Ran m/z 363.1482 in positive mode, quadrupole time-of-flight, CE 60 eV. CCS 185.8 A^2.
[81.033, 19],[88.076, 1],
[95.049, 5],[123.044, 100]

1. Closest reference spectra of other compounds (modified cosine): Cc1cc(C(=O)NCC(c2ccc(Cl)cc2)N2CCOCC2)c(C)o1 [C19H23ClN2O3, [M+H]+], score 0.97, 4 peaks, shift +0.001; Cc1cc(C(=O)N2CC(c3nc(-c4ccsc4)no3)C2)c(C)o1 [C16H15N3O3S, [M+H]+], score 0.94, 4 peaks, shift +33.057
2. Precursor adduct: [M+H]+
3. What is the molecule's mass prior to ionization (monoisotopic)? 362.1397
4. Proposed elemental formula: C19H23ClN2O3
5. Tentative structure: Clc1ccccc1C(CNC(=O)c1cc(C)oc1C)N1CCOCC1
